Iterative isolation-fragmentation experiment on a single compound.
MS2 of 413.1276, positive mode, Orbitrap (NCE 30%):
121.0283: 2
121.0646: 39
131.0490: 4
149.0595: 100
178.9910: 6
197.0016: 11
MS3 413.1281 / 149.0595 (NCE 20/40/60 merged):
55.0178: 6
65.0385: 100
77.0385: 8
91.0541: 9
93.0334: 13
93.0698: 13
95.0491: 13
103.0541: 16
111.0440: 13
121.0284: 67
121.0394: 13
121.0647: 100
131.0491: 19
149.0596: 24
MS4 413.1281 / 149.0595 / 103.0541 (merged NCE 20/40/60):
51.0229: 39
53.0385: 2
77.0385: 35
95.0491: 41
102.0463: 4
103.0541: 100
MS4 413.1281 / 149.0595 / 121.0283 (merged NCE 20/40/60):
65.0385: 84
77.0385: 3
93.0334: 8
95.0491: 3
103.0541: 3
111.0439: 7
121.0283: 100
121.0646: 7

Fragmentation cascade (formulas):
C20H21N4O4S+, minus C11H12N4O2S gives C9H9O2+, minus CH2O2 gives C8H7+
C20H21N4O4S+, minus C11H12N4O2S gives C9H9O2+, minus C2H4 gives C7H5O2+
Which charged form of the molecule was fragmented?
[M+H]+
What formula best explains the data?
C20H20N4O4S
SMILES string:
CCOc1ccccc1C(=O)N1CCN(C(=O)c2cnc3sccn3c2=O)CC1
